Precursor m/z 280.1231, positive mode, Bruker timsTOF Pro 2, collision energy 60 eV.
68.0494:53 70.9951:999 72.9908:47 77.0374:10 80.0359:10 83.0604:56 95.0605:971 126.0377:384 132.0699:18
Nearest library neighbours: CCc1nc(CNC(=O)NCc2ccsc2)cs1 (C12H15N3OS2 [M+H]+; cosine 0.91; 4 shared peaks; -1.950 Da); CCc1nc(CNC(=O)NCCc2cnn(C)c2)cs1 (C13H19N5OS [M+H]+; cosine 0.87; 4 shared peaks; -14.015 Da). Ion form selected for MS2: [M+H]+. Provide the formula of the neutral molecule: C12H17N5OS. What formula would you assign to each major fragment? 126.0377 C6H8NS+, 95.0605 C5H7N2+, 83.0604 C4H7N2+. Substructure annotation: urea, pyrazole, thiazole. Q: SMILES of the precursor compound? CCc1nc(CNC(=O)NCc2ccnn2C)cs1. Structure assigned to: 3-[(2-ethyl-1,3-thiazol-4-yl)methyl]-1-[(1-methyl-1H-pyrazol-5-yl)methyl]urea.
